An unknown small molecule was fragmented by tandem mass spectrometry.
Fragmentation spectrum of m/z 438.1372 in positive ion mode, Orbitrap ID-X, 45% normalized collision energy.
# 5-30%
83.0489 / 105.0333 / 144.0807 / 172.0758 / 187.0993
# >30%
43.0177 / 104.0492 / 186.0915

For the [M+H]+ case the neutral comes to 438.1372 - 1.0073 = 437.1299 Da.
Accurate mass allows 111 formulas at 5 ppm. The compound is C24H23NO5S (+0.5 ppm, 14 rings plus double bonds).
With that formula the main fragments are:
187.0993 C12H13NO+, loss of C12H11O4S
186.0915 C12H12NO+, loss of C12H12O4S
172.0758 C11H10NO+, loss of C13H14O4S
144.0807 C10H10N+, loss of C14H14O5S
43.0177 C2H3O+, loss of C22H21NO4S
Fragments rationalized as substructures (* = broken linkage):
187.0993 *CCc1nc(-c2ccccc2)oc1C
186.0915 *CCc1nc(-c2ccccc2)oc1C
172.0758 *Cc1nc(-c2ccccc2)oc1C
Record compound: Aleglitazar [C24H23NO5S] O=C(O)C(Cc1ccc(OCCc2nc(-c3ccccc3)oc2C)c2ccsc12)OC
Superclass/class: Azoles / Oxazoles
